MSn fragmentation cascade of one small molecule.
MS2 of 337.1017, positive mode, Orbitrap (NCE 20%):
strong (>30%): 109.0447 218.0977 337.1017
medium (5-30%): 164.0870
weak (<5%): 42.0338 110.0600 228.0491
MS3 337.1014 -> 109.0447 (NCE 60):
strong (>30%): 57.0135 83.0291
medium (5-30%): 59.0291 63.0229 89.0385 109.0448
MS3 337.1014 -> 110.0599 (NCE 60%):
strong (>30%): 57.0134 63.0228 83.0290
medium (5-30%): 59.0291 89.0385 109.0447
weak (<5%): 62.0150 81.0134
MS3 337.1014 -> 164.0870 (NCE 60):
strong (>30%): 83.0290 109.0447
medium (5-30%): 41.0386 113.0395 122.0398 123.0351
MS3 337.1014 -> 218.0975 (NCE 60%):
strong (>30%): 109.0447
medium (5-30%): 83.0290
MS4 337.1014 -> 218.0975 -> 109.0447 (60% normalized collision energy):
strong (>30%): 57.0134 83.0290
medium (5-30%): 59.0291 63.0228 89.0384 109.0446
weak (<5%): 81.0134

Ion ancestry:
C16H18FN2O3S+ -(C9H12N2O3S)-> C7H6F+
C16H18FN2O3S+ -(C10H10FNO2S)-> C6H8NO+
adduct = [M+H]+
formula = C16H17FN2O3S
smiles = S(=O)(=O)(Cc1ccc(F)cc1)N1CC(Oc2ccnc(C)c2)C1
